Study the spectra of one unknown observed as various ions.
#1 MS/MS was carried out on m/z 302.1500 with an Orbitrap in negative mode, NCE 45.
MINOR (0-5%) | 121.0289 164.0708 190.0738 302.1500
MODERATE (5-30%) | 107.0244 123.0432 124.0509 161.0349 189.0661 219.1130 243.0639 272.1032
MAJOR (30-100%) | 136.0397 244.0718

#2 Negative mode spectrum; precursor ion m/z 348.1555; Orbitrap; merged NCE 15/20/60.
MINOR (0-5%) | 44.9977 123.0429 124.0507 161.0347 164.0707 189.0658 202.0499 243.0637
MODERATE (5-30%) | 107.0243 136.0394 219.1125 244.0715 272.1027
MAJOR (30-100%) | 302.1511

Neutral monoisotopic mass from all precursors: 303.1573 from 302.1500 as [M-H]-; 303.1573 from 348.1555 as [M+HCOO]-.
Elemental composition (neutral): C16H21N3O3. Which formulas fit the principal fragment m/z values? from the [M-H]- precursor, 272.1032 C14H14N3O3-; 244.0718 C12H10N3O3-; 124.0509 C5H6N3O-; 123.0432 C5H5N3O-; 107.0244 C5H3N2O-. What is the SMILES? c1(OCC)cc(CNc2nc(=O)cc(C)[nH]2)ccc1OCC.
